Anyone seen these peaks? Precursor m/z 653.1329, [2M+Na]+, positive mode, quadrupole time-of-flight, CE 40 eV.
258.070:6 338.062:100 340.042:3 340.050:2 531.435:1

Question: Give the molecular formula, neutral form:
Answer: C12H17N3O3S2
Question: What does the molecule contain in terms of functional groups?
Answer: amide, sulfonamide, thiazole
Question: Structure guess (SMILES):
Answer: CS(=O)(=O)Nc1nc2c(s1)CN(C(=O)CC1CC1)CC2
